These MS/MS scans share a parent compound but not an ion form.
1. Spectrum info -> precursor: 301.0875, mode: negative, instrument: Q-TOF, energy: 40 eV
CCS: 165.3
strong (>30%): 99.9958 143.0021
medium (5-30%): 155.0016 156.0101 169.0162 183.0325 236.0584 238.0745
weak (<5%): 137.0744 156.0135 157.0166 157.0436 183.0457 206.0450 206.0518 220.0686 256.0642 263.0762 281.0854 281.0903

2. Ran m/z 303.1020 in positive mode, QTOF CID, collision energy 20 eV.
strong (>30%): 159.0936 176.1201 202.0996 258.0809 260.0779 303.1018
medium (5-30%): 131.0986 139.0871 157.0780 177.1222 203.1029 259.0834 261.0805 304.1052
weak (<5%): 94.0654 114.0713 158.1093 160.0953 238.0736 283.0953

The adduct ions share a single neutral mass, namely 302.0948 from 301.0875 as [M-H]-; 302.0947 from 303.1020 as [M+H]+.
FORMULA	C12H16ClFN4O2
FRAGMENTS	from the [M+H]+ precursor, 258.0809 C11H14ClFN3O+, 176.1201 C7H15FN3O+, 139.0871 C7H11N2O+, 131.0986 C6H12FN2+, 94.0654 C6H8N+
SMILES	NC(=O)CN1CC(F)CC1CNC(=O)c1cc(Cl)c[nH]1
